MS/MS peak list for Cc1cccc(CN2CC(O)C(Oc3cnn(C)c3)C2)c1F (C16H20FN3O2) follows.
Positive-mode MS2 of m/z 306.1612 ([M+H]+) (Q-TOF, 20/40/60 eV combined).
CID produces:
Peak m/z	intensity
77.039	8
97.045	2
103.055	12
123.061	100
152.088	3
192.119	4
221.109	5
306.162	85
